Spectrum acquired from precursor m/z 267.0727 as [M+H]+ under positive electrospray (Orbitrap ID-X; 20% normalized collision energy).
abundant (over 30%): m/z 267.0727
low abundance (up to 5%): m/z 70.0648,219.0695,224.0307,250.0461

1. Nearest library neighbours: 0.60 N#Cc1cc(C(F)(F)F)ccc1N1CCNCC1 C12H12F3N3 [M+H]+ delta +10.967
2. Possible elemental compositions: C10H10N4O5 (+1.1 ppm), C11H14N4S2 (-2.1 ppm), C6H14F3N2O4P (+4.1 ppm); 16 CHNOPSFCl formulas within 5 ppm
3. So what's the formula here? C11H14N4S2
4. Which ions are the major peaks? 224.0307 C9H10N3S2+
5. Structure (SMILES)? c1csc(C2=NN=C(N3CCNCC3)SC2)c1
6. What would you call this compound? ZERENEX ZXG007313
